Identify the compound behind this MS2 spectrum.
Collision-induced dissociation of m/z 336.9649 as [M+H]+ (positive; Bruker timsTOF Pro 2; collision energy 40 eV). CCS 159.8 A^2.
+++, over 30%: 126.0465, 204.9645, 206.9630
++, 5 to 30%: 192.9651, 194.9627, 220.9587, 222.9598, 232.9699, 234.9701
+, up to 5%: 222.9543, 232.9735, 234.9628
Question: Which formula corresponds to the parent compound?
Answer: C13H9BrN2O2S
Question: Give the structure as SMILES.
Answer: O=S(=O)(c1ccc(Br)c2ccccc12)n1cccn1
Question: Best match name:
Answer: 1-[(4-bromonaphthalen-1-yl)sulfonyl]-1H-pyrazole
